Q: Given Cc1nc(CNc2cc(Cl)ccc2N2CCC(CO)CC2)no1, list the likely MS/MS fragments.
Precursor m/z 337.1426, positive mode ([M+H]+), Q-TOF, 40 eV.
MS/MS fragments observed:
strong (>30%): 97.065 153.022 167.037 180.036 207.069 237.080 253.111
